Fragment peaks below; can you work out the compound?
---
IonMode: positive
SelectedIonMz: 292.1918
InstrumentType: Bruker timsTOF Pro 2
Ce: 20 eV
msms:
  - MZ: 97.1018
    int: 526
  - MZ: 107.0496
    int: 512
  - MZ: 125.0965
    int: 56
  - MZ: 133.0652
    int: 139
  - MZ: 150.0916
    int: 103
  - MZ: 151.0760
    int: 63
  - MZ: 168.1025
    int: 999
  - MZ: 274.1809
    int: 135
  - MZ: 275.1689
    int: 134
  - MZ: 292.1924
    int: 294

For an [M+H]+ ion, the uncharged species has mass 292.1918 - 1.0073 = 291.1845 Da.
The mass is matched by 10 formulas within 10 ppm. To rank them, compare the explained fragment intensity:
C17H25NO3 +3.7 ppm, 95%
C10H25N7OS +1.4 ppm, 67%
C11H26N5O2P +7.3 ppm, 64%
C10H22FN7O2 +9.0 ppm, 59%
Fragments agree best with C17H25NO3, which has 6 rings plus double bonds and a +3.7 ppm error.
Main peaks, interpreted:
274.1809 C17H24NO2+, loss of water (H2O)
168.1025 C9H14NO2+, loss of C8H12O
151.0760 C9H11O2+, loss of C8H15NO
150.0916 C9H12NO+, loss of C8H14O2
133.0652 C9H9O+, loss of C8H17NO2
107.0496 C7H7O+, loss of C10H19NO2; hydroxybenzyl
97.1018 C7H13+, loss of C10H13NO3
Q: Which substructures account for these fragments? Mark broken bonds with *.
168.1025 *NC(CO)Cc1ccc(O)cc1
151.0760 *C(CO)Cc1ccc(O)cc1
107.0496 *Cc1ccc(O)cc1
97.1018 *C1CCCCCC1
Structure: O=C(NC(CO)Cc1ccc(O)cc1)C1CCCCCC1 (C17H25NO3).
